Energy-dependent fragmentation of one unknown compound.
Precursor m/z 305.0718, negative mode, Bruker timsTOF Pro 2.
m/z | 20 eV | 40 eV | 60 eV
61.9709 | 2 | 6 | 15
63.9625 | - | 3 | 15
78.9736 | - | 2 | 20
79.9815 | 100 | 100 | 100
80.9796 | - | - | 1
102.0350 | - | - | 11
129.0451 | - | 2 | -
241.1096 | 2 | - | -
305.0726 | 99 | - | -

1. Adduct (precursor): [M-H]-
2. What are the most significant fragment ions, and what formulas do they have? 79.9815 H2NO2S-, 78.9736 HNO2S-, 63.9625 O2S-, 61.9709 NOS-
3. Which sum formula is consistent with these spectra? C13H14N4O3S
4. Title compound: 1-(quinoxaline-2-carbonyl)pyrrolidine-3-sulfonamide
5. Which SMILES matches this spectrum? c1ccc2nc(C(=O)N3CCC(S(N)(=O)=O)C3)cnc2c1
